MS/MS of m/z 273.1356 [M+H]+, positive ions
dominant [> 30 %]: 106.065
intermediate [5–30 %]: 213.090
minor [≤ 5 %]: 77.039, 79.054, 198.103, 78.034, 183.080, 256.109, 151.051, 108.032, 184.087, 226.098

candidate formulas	C9H19F3N4S (+0.3 ppm), C13H21ClN2O2 (-3.1 ppm), C14H16N4O2 (+3.7 ppm), C10H21FO7 (+4.4 ppm); 20 CHNOPSFCl formulas within 10 ppm
formula	C14H16N4O2
fragments	198.103 C12H12N3+, 106.065 C7H8N+, 77.039 C6H5+
groups	amide, methoxy, pyridine
smiles	COc1ncc(NCc2cccnc2C)cc1C(N)=O
instrument	Bruker timsTOF Pro 2
collision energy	40 eV
ccs	162.0
